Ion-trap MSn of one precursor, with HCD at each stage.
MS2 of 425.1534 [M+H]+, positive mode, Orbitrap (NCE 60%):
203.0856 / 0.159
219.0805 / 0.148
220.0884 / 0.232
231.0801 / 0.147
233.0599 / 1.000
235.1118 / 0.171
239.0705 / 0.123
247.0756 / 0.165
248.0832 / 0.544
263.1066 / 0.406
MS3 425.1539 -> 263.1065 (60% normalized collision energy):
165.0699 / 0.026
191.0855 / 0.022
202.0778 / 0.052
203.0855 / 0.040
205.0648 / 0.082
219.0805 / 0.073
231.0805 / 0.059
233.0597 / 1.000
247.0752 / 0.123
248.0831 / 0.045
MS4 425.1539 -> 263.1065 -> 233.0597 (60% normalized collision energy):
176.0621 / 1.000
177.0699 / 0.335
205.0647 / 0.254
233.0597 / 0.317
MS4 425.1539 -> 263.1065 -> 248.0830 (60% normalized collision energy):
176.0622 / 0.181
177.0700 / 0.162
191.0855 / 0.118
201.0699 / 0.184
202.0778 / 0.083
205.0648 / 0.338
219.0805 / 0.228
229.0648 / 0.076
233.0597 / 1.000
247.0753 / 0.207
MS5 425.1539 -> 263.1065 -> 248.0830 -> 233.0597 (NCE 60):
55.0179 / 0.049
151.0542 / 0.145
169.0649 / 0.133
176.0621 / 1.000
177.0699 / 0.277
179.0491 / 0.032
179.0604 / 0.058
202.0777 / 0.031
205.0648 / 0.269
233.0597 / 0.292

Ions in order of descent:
C23H25N2O4S+ -(C5H10N2O2S)-> C18H15O2+ -(C2H6)-> C16H9O2+
C23H25N2O4S+ -(C5H10N2O2S)-> C18H15O2+ -(CH3)-> C17H12O2+ -(CH3)-> C16H9O2+
formula: C23H24N2O4S
name: ETHYL 5-(2-METHOXYNAPHTHALEN-1-YL)-3-OXO-7-PROPYL-2H,3H,5H-[1,3]THIAZOLO[3,2-A]PYRIMIDINE-6-CARBOXYLATE
smiles: CCCC1=C(C(=O)OCC)C(c2c(OC)ccc3ccccc23)N2C(=O)CSC2=N1
